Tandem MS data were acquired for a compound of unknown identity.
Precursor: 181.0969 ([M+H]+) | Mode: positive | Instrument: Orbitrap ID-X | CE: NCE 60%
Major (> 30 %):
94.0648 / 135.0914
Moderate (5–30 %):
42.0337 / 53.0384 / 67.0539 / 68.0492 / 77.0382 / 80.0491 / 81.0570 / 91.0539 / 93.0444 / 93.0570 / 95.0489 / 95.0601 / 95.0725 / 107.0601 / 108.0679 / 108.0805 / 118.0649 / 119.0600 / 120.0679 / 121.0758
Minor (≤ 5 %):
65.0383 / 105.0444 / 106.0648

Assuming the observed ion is [M+H]+, M is 181.0969 - 1.0073 = 180.0896 Da.
Of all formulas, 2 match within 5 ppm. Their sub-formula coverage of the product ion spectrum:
C9H12N2O2 -1.4 ppm, 100%
C4H13ClN6 +3.3 ppm, 4%
Unlike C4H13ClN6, C9H12N2O2 can explain m/z 135.0914, namely as C8H11N2+.
Result: C9H12N2O2 explains the most MS/MS signal at -1.4 ppm, RDBE 5.
Diagnostic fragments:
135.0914 C8H11N2+, loss of formic acid (or H2O + CO) (CH2O2)
120.0679 C7H8N2+, loss of C2H5O2
108.0805 C7H10N+, loss of C2H3NO2
108.0679 C6H8N2+, loss of C3H5O2
95.0601 C5H7N2+, loss of C4H6O2
94.0648 C6H8N+, loss of C3H5NO2
67.0539 C5H7+, loss of C4H6N2O2
The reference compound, Cn1cc2c(n1)CCCC2C(=O)O, has the formula C9H12N2O2.
